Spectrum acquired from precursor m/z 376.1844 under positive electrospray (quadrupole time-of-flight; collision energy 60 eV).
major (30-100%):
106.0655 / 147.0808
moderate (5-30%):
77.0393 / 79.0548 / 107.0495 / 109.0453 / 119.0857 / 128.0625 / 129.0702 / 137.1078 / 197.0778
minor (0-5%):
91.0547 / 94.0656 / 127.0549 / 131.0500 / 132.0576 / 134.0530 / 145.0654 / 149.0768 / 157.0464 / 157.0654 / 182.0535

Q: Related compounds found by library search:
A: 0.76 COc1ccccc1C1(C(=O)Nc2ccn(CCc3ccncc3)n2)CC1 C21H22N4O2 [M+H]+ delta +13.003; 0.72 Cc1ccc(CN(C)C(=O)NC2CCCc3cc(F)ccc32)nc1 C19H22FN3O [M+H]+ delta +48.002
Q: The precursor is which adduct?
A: [M+H]+
Q: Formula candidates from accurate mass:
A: C19H28ClF2NO2 (-1.4 ppm), C20H26FN3OS (-2.5 ppm), C20H23F2N3O2 (+3.4 ppm), C10H21F4N9O2 (+4.5 ppm), C11H27ClFN7O4 (-6.9 ppm); 71 CHNOPSFCl formulas within 10 ppm
Q: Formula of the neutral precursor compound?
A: C20H23F2N3O2
Q: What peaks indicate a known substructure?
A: 91.0547 = benzyl/tropylium
Q: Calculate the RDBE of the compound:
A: 10
Q: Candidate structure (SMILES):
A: Cc1ccc(CN(C)C(=O)NC2CCCc3cc(OC(F)F)ccc32)nc1
Q: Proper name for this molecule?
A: 1-[6-(difluoromethoxy)-1,2,3,4-tetrahydronaphthalen-1-yl]-3-methyl-3-[(5-methylpyridin-2-yl)methyl]urea
